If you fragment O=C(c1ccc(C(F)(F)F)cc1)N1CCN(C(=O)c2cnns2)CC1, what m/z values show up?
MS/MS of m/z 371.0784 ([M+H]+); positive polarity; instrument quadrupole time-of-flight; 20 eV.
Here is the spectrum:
Tall [above 30% of base peak]: 173.0214 [C8H4F3O+] | Medium [5-30%]: 216.0639 [C10H9F3NO+], 257.0901 [C12H12F3N2O+], 259.1057 [C12H14F3N2O+], 285.0850 [C13H12F3N2O2+], 315.0774, 343.0734, 371.0787 [C15H14F3N4O2S+] | Short [below 5%]: 242.0793 [C12H11F3NO+]
CCS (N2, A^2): 187.8
